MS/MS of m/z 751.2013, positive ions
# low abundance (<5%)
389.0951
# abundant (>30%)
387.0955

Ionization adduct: [2M+Na]+. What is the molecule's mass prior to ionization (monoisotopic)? 364.1057. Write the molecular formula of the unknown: C18H18F2N2O2S. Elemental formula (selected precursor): C36H36F4N4NaO4S2+. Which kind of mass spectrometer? Bruker timsTOF Pro 2. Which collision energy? 40 eV. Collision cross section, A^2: 255.4.
